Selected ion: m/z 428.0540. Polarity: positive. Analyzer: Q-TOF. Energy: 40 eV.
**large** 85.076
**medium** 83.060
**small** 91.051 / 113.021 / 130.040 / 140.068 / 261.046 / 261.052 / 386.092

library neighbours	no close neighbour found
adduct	[M+H]+
candidate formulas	C17H15F2N3O4S2 (-1.1 ppm), C16H15Cl2F4N3O2 (-2.4 ppm), C18H13F3NO6P (+8.1 ppm), C18H14N5O4PS (-8.6 ppm), C16H10N7O6P (+8.7 ppm); 276 CHNOPSFCl formulas within 10 ppm
formula	C17H15F2N3O4S2
groups	nitrile, sulfonamide, benzene ring, piperazine, aryl fluoride
smiles	N#Cc1ccccc1S(=O)(=O)N1CCN(S(=O)(=O)c2cc(F)ccc2F)CC1
